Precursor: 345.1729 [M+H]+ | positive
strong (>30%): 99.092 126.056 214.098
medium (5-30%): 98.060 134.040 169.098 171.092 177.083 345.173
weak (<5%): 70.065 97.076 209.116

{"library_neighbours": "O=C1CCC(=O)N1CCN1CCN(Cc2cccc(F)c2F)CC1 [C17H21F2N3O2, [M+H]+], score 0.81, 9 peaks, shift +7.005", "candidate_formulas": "C18H21FN4O2 (+2.2 ppm), C14H29FO6S (-3.7 ppm), C10H25FN6O4S (+4.1 ppm), C10H26ClFN8S (-5.1 ppm), C19H30Cl2O (-5.1 ppm); 54 CHNOPSFCl formulas within 10 ppm", "formula": "C18H21FN4O2", "precursor_ion": "C18H22FN4O2+", "fragments": "126.056 C6H8NO2+, 99.092 C5H11N2+, 98.060 C5H8NO+", "smiles": "N#Cc1ccc(F)cc1CN1CCN(CCN2C(=O)CCC2=O)CC1", "instrument": "Bruker timsTOF Pro 2", "collision_energy": "40 eV", "ccs": "183.1"}
